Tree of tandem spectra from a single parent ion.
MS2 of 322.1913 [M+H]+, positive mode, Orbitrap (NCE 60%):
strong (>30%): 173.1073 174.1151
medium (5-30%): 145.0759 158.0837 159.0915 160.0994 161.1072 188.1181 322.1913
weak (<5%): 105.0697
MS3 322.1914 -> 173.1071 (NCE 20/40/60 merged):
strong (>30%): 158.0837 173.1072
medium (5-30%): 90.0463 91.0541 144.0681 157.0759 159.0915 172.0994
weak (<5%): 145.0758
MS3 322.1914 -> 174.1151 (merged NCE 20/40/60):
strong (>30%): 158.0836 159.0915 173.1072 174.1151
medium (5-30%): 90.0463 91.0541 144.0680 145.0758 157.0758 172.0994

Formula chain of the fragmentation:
C20H24N3O+ -(C9H11NO)-> C11H13N2+
C20H24N3O+ -(C9H10NO)-> C11H14N2+
Chemical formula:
C20H23N3O
Which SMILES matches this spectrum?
CCc1nc2cc(CNC(=O)Cc3ccccc3C)ccc2n1C
Identified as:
N-[(2-ETHYL-1-METHYL-1H-1,3-BENZODIAZOL-5-YL)METHYL]-2-(2-METHYLPHENYL)ACETAMIDE
